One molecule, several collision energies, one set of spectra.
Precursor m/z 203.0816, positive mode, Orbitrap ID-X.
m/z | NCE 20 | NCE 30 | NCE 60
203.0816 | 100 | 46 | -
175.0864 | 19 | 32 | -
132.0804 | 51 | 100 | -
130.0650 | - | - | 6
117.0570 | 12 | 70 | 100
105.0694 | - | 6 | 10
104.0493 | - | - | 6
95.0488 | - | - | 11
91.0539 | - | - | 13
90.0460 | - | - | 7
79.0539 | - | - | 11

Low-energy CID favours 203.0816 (C11H11N2O2+), whereas high-energy CID favours 117.0570 (C8H7N+).
1. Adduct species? [M+H-H2O]+
2. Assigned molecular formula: C11H12N2O3
3. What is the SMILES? Cc1c(C(=O)O)cccc1N1CCNC1=O
